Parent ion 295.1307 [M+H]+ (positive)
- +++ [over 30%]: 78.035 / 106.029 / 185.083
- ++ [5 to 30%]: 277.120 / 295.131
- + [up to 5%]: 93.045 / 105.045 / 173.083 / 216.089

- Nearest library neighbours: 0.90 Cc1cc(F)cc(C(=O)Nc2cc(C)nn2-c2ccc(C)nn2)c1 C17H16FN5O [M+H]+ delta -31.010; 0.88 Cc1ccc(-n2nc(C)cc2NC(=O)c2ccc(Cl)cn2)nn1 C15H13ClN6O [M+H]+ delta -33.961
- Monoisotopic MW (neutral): 294.1229
- Which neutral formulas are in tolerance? C15H14N6O (+1.7 ppm), C11H19FN2O6 (+2.4 ppm), C11H22N2O5S (-5.2 ppm), C7H18F4N6S (-5.3 ppm), C9H16F2N6O3 (-6.0 ppm); 33 CHNOPSFCl formulas within 10 ppm
- Write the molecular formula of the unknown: C15H14N6O
- Predicted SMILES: Cc1ccc(-n2nc(C)cc2NC(=O)c2cccnc2)nn1
- MS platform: Bruker timsTOF Pro 2
- CE: 20/40/60 eV combined
- CCS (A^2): 175.2
